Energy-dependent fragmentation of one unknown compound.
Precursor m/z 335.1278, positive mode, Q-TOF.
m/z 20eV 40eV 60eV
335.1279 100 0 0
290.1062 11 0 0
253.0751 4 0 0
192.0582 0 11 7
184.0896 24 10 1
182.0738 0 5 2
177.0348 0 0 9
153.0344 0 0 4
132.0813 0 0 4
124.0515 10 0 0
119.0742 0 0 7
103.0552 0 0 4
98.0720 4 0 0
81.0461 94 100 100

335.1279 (C16H20ClN4O2+) is most intense at low collision energy but is overtaken by 81.0461 (C4H5N2+) at high collision energy.
How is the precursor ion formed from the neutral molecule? [M+H]+. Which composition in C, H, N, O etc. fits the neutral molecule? C16H19ClN4O2. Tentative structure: CCc1ccc(Cl)c(CC)c1NC(=O)C(=O)NCc1cc[nH]n1.
